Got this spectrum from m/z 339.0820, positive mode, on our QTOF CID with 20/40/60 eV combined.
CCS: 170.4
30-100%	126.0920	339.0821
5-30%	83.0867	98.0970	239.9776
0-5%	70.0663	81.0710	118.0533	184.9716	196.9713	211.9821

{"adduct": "[M+H]+", "fragments": "239.9776 C8H7BrN3O+, 126.0920 C7H12NO+, 98.0970 C6H12N+", "formula": "C14H19BrN4O", "smiles": "CC1CCCCN1C(=O)N1CC(c2ncc(Br)cn2)C1"}
